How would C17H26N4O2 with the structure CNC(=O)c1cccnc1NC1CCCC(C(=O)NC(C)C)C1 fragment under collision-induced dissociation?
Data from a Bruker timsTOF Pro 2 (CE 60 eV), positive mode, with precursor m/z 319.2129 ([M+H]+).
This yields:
79.0550	19	C6H7+
81.0701	44	C6H9+
93.0454	81	C5H5N2+
121.0404	100	C6H5N2O+
168.0689	17	C11H8N2+
169.0768	15	C11H9N2+
175.0508	59
183.0925	62	C12H11N2+
Collision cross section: 179.6
